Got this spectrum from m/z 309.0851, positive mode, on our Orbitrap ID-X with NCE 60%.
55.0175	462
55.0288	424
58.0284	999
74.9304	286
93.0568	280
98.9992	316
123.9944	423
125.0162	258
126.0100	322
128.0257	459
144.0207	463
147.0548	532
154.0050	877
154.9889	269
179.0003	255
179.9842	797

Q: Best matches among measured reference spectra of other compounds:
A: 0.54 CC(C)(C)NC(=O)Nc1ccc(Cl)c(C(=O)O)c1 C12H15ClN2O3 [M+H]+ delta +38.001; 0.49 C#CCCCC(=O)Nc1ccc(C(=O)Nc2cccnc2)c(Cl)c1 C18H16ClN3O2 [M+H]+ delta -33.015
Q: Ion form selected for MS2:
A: [M+H]+
Q: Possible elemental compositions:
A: C11H13N6O3P (-2.8 ppm), C12H13ClN6O2 (-3.3 ppm), C12H15ClF6 (+3.8 ppm), C10H12ClF3N6 (+4.6 ppm); 35 CHNOPSFCl formulas within 5 ppm
Q: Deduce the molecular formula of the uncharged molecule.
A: C12H13ClN6O2
Q: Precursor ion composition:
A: C12H14ClN6O2+
Q: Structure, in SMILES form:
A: CNC(=O)c1cc(NC(=O)CCn2cnnn2)ccc1Cl
